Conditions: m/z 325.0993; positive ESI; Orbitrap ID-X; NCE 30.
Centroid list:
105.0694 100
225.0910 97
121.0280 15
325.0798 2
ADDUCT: [M+H]+
FORMULA: C18H16N2O2S
NAME: 4-(2-phenylethoxy)-N-(1,3-thiazol-2-yl)benzamide
SMILES: O=C(Nc1nccs1)c1ccc(OCCc2ccccc2)cc1
